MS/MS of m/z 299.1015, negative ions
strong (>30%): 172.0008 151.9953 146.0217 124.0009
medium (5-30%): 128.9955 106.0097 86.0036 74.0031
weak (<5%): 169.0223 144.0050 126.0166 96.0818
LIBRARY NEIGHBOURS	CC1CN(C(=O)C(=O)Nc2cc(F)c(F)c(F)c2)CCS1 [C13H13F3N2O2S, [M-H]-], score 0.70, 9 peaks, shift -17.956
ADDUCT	[M-H]-
FORMULA	C14H15F3N2O2
FRAGMENTS	172.0008 C7HF3NO-; 146.0217 C6H3F3N-; 106.0097 C6HFN-
RDBE	7
SMILES	O=C(Nc1cc(F)c(F)c(F)c1)C(=O)N1CCCCCC1
INSTRUMENT	Bruker timsTOF Pro 2
COLLISION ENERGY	60 eV
CCS	165.7
